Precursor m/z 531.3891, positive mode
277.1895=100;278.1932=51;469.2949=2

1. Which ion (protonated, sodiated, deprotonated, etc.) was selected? [2M+Na]+
2. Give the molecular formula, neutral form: C14H26N2O2
3. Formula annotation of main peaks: 277.1895 C14H26N2NaO2+
4. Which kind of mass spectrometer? Bruker timsTOF Pro 2
5. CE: 20 eV
